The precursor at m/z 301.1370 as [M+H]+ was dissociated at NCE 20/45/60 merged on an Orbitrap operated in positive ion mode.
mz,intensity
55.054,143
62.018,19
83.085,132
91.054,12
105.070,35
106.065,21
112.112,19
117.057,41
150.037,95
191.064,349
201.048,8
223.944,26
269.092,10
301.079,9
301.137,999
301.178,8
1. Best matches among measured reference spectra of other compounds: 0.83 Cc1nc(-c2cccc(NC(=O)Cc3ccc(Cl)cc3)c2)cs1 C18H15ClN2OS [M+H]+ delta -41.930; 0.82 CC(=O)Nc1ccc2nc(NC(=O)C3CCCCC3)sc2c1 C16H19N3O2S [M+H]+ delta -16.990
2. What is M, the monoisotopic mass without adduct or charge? 300.1296
3. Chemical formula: C17H20N2OS
4. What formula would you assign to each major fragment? 191.064 C10H11N2S+, 117.057 C8H7N+, 83.085 C6H11+, 55.054 C4H7+
5. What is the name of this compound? N-[3-(2-methyl-1,3-thiazol-4-yl)phenyl]cyclohexanecarboxamide
6. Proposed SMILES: Cc1nc(-c2cccc(NC(=O)C3CCCCC3)c2)cs1
